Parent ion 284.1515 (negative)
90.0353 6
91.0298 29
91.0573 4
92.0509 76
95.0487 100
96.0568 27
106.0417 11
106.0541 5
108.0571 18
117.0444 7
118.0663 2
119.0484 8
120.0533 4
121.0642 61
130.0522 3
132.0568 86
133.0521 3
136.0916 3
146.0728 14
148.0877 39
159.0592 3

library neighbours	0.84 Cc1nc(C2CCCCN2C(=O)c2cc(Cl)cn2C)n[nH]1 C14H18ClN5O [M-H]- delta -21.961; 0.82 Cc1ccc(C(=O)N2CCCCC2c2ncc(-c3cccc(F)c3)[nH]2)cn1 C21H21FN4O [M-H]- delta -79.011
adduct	[M-H]-
candidate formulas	C15H19N5O (-0.6 ppm), C10H19F4N5 (+3.9 ppm), C13H24N3O2P (-6.4 ppm); 14 CHNOPSFCl formulas within 10 ppm
formula	C15H19N5O
fragments	148.0877 C8H10N3-, 132.0568 C7H6N3-, 95.0487 C6H7O-, 92.0509 C6H6N-, 91.0298 C5H3N2-
smiles	Cc1ccc(C(=O)N2CCCCC2c2n[nH]c(C)n2)cn1
instrument	Bruker timsTOF Pro 2
collision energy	60 eV
ccs	172.7
